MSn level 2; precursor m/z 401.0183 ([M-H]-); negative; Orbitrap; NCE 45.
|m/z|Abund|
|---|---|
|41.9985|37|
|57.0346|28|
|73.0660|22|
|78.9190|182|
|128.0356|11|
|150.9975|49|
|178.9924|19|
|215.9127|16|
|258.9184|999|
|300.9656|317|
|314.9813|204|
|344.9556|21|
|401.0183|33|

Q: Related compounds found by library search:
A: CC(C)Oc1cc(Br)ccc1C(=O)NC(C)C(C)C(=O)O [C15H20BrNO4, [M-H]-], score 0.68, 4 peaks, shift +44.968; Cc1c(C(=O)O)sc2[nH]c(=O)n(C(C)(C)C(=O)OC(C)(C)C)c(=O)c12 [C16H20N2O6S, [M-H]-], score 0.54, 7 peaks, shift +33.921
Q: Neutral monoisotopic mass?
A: 402.0249
Q: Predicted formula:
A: C15H19BrN2O4S
Q: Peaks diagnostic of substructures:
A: 78.9190 = bromide, 41.9985 = cyanate
Q: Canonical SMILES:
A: Cc1c(Br)sc2[nH]c(=O)n(C(C)(C)C(=O)OC(C)(C)C)c(=O)c12
